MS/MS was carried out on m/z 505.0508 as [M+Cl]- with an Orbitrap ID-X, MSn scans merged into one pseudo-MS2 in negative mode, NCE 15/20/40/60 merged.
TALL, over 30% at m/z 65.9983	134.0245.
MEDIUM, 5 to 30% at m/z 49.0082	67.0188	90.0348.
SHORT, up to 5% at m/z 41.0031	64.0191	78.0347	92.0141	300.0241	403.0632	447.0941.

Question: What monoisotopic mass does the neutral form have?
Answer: 470.0814
Question: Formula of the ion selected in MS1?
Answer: C20H12ClF6N4O3-
Question: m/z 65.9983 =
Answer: C3NO-
Question: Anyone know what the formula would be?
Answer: C20H12F6N4O3
Question: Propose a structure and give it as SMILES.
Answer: O=C(Nc1cnn(Cc2ccc(C(F)(F)F)cc2C(F)(F)F)c1)c1cc(-c2ccco2)on1
Question: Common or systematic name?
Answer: Ceapin-A7
